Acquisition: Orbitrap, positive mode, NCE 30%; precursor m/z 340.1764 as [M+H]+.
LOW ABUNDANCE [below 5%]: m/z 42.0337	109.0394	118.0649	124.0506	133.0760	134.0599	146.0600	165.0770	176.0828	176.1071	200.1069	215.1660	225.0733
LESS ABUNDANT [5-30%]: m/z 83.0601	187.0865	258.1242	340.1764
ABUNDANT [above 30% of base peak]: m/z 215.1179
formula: C18H21N5O2
smiles: CC(=NNC(=O)c1ccn(C)n1)c1ccc(NC(=O)C2CCC2)cc1
